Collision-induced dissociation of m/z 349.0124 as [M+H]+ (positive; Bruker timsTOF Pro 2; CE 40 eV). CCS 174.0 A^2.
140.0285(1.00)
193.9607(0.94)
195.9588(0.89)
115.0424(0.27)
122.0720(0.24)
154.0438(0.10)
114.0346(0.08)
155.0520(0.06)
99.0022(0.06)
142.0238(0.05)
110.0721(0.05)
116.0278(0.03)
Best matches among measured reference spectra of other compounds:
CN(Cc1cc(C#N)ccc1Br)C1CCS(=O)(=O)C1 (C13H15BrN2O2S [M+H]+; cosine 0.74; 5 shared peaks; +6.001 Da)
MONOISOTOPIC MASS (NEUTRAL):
348.0044
Formula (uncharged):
C14H13BrN4S
Interpreted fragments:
193.9607 C8H5BrN+, 155.0520 C6H9N3S+, 154.0438 C6H8N3S+, 140.0285 C5H6N3S+, 122.0720 C6H8N3+, 115.0424 C8H5N+, 114.0346 C8H4N+, 99.0022 C3H3N2S+
Best-matching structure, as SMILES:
C=CCn1c(C)nnc1SCc1ccc(C#N)cc1Br
